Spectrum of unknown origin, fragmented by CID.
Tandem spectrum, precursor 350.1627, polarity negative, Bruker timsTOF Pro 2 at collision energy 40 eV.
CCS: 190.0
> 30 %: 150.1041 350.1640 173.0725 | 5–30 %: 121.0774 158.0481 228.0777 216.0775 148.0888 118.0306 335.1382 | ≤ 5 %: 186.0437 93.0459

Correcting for [M-H]-, the parent compound comes out at 350.1627 + 1.0073 = 351.1700 Da.
Neutral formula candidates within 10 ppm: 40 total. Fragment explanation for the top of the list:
C19H21N5O2 +1.3 ppm, 100%
C16H22FN5O3 -2.0 ppm, 100%
C14H22ClN9 +3.7 ppm, 100%
No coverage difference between C19H21N5O2 and C14H22ClN9 was observed; formula = C19H21N5O2 (+1.3 ppm, RDBE 12).
Fragment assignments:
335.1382 C18H17N5O2-, loss of a methyl radical (CH3)
228.0777 C12H10N3O2-, loss of C7H10N2
216.0775 C11H10N3O2-, loss of C8H10N2
173.0725 C10H9N2O-, loss of C9H11N3O
150.1041 C8H12N3-, loss of C11H8N2O2
148.0888 C8H10N3-, loss of C11H10N2O2
121.0774 C7H9N2-, loss of C12H11N3O2
Identification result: 4-(1H-imidazol-2-yl)-1-[3-(3-methoxyphenyl)-1H-pyrazole-5-carbonyl]piperidine (C19H21N5O2) with SMILES C1(c2ncc[nH]2)CCN(C(=O)c2cc(-c3cccc(OC)c3)n[nH]2)CC1.
